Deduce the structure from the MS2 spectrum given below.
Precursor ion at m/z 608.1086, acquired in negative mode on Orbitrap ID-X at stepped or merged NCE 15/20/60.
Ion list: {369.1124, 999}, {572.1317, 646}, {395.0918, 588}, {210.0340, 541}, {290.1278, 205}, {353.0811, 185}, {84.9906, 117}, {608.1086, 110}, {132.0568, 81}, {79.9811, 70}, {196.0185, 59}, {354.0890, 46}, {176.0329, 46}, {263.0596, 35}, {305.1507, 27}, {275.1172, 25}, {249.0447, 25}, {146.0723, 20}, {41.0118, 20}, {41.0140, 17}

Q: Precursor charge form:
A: [M+Cl]-
Q: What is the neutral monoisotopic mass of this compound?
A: 573.1406
Q: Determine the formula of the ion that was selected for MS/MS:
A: C25H22ClF3N7O4S-
Q: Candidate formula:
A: C25H22F3N7O4S
Q: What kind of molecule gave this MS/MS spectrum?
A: Organonitrogen compounds / Amines
Q: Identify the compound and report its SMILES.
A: c1(Nc2cccc(S(N)(=O)=O)c2)nccc(N(C)c2ccc(NC(=O)Nc3ccc(OC(F)(F)F)cc3)cc2)n1
